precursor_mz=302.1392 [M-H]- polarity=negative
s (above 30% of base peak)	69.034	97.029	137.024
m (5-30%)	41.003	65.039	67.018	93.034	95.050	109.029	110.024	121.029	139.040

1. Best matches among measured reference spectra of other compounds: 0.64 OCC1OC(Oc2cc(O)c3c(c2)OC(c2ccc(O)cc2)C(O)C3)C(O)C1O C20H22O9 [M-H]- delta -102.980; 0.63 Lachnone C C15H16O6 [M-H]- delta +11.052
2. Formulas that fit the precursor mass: C17H21NO4 (-1.9 ppm), C9H23ClFN5O3 (-2.9 ppm), C12H24F3NO2S (-5.0 ppm); 13 CHNOPSFCl formulas within 5 ppm
3. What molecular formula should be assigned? C17H21NO4
4. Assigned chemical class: Benzene and substituted derivatives / Phenethylamines
5. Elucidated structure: c1c(O)cc(C(O)CNC(C)Cc2ccc(O)cc2)cc1O
6. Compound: fenoterol
7. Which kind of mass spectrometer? Orbitrap ID-X
8. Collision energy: NCE 60
